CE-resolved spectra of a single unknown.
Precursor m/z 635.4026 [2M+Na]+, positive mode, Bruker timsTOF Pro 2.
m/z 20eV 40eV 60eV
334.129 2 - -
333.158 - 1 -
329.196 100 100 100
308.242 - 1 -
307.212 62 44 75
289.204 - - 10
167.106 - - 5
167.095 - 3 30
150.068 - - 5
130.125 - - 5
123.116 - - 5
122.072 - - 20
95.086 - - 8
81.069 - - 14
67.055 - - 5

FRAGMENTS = 329.196 C16H26N4NaO2+; 289.204 C16H25N4O+; 122.072 C6H8N3+; 81.069 C6H9+
FORMULA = C16H26N4O2
SMILES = n1c(C(=O)NC(CCO)C2CCCCC2)cc(C)nc1NC
